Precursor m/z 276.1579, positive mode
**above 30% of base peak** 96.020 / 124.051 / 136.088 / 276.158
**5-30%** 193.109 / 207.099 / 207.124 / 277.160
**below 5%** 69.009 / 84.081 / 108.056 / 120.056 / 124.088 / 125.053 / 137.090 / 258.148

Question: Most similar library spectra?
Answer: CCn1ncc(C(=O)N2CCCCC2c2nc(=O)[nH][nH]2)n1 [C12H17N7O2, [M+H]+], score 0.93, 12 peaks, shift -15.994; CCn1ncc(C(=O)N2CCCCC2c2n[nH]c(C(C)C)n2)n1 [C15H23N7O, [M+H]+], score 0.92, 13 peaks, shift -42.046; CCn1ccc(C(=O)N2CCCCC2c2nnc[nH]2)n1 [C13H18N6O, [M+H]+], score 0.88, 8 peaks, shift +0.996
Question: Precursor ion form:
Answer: [M+H]+
Question: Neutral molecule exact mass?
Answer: 275.1495
Question: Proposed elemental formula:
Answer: C12H17N7O
Question: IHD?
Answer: 8
Question: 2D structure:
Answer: N1(C(=O)c2cnn(CC)n2)CCCCC1c1nc[nH]n1
Question: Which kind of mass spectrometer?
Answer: Bruker timsTOF Pro 2
Question: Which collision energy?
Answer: stepped 20/40/60 eV
Question: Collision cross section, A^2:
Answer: 162.1
